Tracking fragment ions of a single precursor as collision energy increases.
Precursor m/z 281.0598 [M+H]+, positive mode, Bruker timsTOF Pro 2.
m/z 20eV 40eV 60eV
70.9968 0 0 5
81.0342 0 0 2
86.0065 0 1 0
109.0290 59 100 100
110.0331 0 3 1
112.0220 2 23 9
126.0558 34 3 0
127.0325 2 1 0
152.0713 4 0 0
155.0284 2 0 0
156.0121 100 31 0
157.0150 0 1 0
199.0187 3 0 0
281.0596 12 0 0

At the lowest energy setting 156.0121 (C6H6NO2S+) is the base peak; at the highest, 109.0290 (C6H5O2+) is.
Formula	C12H12N2O4S
Smiles	Cc1ccc(C(=O)NC(C)c2ncc(C(=O)O)s2)o1
